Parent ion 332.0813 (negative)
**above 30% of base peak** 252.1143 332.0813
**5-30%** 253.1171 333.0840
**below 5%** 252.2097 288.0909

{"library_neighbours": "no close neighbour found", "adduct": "[M-H]-", "formula": "C16H16ClN3O3", "precursor_ion": "C16H15ClN3O3-", "fragments": "288.0909 C15H15ClN3O-, 252.1143 C15H14N3O-", "groups": "carboxylic acid; amide; benzene ring; pyrimidine; aryl chloride", "smiles": "Cc1ncc(C(=O)Nc2ccc(Cl)c(C(=O)O)c2)c(C(C)C)n1", "instrument": "Bruker timsTOF Pro 2", "collision_energy": "20 eV", "ccs": "181.2"}
